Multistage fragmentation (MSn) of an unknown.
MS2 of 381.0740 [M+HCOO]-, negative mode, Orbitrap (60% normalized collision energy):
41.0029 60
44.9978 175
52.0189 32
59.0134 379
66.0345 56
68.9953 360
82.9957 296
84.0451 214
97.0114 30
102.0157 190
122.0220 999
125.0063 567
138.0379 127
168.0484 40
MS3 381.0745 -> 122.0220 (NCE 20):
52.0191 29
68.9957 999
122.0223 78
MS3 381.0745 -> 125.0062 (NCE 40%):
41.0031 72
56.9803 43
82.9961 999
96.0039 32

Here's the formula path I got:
C14H16F3N2O5S- -(C10H13NO5S)-> C4H3F3N-
C14H16F3N2O5S- -(C8H11F3N2O4)-> C6H5OS-
formula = C13H15F3N2O3S
smiles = O=C(CC(=O)N1CCOC(c2cccs2)C1)NCC(F)(F)F
